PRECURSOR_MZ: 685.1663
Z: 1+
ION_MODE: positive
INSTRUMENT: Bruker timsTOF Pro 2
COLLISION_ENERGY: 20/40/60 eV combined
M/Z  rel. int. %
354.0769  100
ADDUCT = [2M+Na]+
FORMULA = C17H17NO4S
FRAGMENTS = 354.0769 C17H17NNaO4S+
